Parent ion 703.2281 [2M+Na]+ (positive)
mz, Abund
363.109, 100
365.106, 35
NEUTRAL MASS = 340.1190
FORMULA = C16H21ClN2O4
INSTRUMENT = Bruker timsTOF Pro 2
COLLISION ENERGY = 20/40/60 eV combined
CCS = 263.4
